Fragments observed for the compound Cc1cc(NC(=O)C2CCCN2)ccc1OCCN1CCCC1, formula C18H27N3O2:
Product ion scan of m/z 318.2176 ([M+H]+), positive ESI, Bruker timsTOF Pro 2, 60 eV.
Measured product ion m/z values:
117.0584, 2.8 (C8H7N+); 98.0974, 29.7 (C6H12N+); 96.0806, 2.0 (C6H10N+); 84.0811, 14.0 (C5H10N+); 71.0736, 13.0 (C4H9N+); 70.0651, 100.0 (C4H8N+)
